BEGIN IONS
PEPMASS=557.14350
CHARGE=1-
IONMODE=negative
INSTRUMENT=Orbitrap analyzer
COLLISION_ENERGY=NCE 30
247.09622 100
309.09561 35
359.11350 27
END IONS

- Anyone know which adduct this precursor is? [M+Cl]-
- Which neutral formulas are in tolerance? C35H23FN2O2 (-0.5 ppm), C25H30O12 (+0.7 ppm), C19H40ClN2O6PS2 (-2.5 ppm), C19H39O10PS2 (+3.6 ppm), C15H31ClF4N4O9 (+4.8 ppm); 242 CHNOPSFCl formulas within 5 ppm
- Which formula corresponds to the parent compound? C25H30O12
- Major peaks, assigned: 359.11350 C19H19O7-
- Note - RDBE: 11
- Likely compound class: Tannins
- Structure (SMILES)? COc1cc(C)c(C(=O)Oc2cc(C)c(C(=O)OC)c(OC3OC(CO)C(O)C(O)C3O)c2)c(OC)c1
